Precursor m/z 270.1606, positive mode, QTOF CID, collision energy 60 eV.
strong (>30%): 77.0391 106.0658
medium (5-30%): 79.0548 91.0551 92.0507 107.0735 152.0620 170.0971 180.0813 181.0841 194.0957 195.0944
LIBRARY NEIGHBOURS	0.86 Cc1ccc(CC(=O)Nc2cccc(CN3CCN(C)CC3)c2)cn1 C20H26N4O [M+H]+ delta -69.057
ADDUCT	[M+H]+
NEUTRAL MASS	269.1528
FORMULA	C16H19N3O
FRAGMENTS	195.0944 C13H11N2+, 107.0735 C7H9N+, 106.0658 C7H8N+, 92.0507 C6H6N+, 91.0551 C7H7+, 79.0548 C6H7+, 77.0391 C6H5+
GROUPS	amide; secondary amine; benzene ring; pyridine
SMILES	N(C(=O)Cc1ccc(C)nc1)c1cccc(CNC)c1
NAME	N-{3-[(methylamino)methyl]phenyl}-2-(6-methylpyridin-3-yl)acetamide
